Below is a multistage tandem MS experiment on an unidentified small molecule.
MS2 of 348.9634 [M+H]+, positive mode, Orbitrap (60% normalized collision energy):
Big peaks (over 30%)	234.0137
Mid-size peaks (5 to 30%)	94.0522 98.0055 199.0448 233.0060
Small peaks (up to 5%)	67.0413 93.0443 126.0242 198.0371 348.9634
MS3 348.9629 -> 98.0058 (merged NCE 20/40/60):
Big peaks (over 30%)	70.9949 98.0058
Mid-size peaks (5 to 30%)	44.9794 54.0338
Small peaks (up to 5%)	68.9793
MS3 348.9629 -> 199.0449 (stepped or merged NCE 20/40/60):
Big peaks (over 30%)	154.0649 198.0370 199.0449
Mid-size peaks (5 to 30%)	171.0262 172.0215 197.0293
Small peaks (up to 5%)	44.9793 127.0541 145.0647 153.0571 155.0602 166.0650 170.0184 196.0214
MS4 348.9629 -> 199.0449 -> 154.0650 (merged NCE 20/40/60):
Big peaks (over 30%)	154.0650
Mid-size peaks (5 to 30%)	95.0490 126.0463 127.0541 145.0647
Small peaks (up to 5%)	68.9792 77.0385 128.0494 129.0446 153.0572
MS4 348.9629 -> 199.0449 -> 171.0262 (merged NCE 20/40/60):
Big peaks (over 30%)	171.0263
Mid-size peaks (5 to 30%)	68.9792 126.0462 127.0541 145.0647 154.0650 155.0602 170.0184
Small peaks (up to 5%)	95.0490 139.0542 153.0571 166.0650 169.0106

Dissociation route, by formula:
C12H11Cl2N2O2S2+ -(C8H7Cl2NO2S)-> C4H4NS+
C12H11Cl2N2O2S2+ -(Cl2H2NO2S)-> C12H9NS+ -(CHS)-> C11H8N+
C12H11Cl2N2O2S2+ -(Cl2H2NO2S)-> C12H9NS+ -(CH2N)-> C11H7S+
{"formula": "C12H10Cl2N2O2S2", "smiles": "Cc1cc(Cl)c(Sc2ccncc2S(N)(=O)=O)c(Cl)c1"}
